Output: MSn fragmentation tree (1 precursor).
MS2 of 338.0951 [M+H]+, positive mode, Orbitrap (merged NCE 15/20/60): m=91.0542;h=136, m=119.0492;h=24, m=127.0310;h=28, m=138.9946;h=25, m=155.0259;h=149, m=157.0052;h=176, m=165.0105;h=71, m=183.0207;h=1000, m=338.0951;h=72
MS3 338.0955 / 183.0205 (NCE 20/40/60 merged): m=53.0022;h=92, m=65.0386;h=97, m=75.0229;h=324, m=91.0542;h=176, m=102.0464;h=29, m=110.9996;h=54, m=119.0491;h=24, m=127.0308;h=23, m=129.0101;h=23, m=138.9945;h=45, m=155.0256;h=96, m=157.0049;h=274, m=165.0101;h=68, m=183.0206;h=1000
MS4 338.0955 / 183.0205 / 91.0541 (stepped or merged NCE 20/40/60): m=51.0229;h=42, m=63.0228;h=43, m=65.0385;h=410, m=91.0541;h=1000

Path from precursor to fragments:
C17H18ClFNO3+, minus C8H10FNO gives C9H8ClO2+, minus C2HClO2 gives C7H7+
formula	C17H17ClFNO3
smiles	OC(CNCc1cc(Cl)c2c(c1)OCCO2)c1ccccc1F
